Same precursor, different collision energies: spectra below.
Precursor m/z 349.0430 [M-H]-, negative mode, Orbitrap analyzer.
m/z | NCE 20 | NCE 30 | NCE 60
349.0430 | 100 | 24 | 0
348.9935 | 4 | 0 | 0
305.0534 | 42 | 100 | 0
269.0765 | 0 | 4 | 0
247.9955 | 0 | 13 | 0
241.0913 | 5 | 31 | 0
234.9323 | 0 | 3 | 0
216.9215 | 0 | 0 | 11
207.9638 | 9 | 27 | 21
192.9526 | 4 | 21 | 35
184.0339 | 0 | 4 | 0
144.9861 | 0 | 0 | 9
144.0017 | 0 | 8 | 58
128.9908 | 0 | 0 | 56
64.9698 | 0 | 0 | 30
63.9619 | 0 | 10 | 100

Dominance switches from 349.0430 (C13H15ClFN2O4S-) to 63.9619 (O2S-) across the collision energy range.
Question: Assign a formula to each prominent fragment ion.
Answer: 305.0534 C12H15ClFN2O2S-; 247.9955 C9H8ClFNO2S-; 207.9638 C6H4ClFNO2S-; 192.9526 C6H3ClFO2S-; 128.9908 C6H3ClF-; 64.9698 HO2S-; 63.9619 O2S-
Question: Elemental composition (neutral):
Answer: C13H16ClFN2O4S
Question: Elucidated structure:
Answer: O=C(O)CN1CCC(NS(=O)(=O)c2cc(F)cc(Cl)c2)CC1
